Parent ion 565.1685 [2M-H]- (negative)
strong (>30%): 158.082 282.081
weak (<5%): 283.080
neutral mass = 283.0878
formula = C13H17NO4S
smiles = C1CC(N(CC(=O)O)C(=O)Cc2cccs2)CCO1
instrument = Bruker timsTOF Pro 2
collision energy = stepped 20/40/60 eV
ccs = 233.5
